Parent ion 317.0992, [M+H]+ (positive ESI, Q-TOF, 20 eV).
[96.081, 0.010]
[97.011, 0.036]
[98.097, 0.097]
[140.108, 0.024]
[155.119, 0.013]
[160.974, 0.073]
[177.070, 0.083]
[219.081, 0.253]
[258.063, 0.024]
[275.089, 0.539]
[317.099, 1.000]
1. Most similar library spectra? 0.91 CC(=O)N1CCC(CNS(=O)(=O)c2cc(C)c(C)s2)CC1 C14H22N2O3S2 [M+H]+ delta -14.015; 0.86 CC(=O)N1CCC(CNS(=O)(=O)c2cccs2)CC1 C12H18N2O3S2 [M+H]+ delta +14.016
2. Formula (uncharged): C13H20N2O3S2
3. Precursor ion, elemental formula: C13H21N2O3S2+
4. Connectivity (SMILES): CC(=O)N1CCC(CNS(=O)(=O)c2ccc(C)s2)CC1
5. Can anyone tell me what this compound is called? N-[(1-acetylpiperidin-4-yl)methyl]-5-methylthiophene-2-sulfonamide
